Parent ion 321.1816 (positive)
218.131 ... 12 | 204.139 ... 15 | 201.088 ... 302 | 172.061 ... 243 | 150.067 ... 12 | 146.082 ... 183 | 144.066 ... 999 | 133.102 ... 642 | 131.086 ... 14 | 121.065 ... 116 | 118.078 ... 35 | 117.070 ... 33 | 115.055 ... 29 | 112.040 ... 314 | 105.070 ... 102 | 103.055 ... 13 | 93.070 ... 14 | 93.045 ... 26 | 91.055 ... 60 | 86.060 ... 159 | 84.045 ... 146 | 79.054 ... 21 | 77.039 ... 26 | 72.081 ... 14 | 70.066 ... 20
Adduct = [M+H]+
Formula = C17H24N2O4
Fragments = 144.066 C6H10NO3+; 133.102 C10H13+; 112.040 C5H6NO2+
Diagnostic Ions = 91.055 = benzyl/tropylium
Smiles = COC(=O)C1CN(C(=O)NCc2c(C)cc(C)cc2C)CCO1
Instrument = Bruker timsTOF Pro 2
Collision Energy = stepped 20/40/60 eV
Ccs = 175.2
